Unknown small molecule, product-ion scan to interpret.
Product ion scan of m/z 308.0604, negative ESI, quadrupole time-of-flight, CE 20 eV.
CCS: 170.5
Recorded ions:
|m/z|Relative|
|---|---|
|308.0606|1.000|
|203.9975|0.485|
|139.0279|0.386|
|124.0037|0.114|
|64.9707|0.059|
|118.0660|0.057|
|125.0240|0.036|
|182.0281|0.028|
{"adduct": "[M-H]-", "formula": "C14H15NO5S", "smiles": "COC(=O)c1ccc(S(=O)(=O)NCc2ccccc2C)o1", "name": "methyl 5-{[(2-methylphenyl)methyl]sulfamoyl}furan-2-carboxylate"}
